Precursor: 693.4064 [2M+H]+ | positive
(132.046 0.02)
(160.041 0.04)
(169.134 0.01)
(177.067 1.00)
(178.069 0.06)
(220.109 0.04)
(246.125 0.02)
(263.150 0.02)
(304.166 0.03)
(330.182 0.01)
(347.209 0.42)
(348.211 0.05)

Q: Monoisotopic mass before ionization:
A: 346.2005
Q: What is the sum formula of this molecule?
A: C18H26N4O3
Q: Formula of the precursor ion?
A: C36H53N8O6+
Q: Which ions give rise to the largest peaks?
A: 347.209 C18H27N4O3+, 304.166 C16H22N3O3+, 220.109 C11H14N3O2+, 177.067 C9H9N2O2+, 160.041 C9H6NO2+
Q: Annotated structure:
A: NC(=O)NCc1ccc(C(=O)N2CCN(C3CCOCC3)CC2)cc1
Q: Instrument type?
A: Bruker timsTOF Pro 2
Q: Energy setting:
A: 60 eV
Q: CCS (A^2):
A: 270.5
